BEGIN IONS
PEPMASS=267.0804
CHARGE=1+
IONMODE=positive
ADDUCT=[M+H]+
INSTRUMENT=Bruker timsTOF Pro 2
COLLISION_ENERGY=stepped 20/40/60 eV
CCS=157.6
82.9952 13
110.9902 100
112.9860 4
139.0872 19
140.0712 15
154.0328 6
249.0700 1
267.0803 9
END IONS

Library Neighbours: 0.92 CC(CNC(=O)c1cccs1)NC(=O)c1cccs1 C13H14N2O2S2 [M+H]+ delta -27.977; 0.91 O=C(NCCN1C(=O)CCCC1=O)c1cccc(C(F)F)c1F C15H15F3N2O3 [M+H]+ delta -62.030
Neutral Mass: 266.0725
Formula: C12H14N2O3S
Precursor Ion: C12H15N2O3S+
Groups: amide; imide; thiophene
Smiles: O=C(NCCN1C(=O)CCCC1=O)c1ccsc1
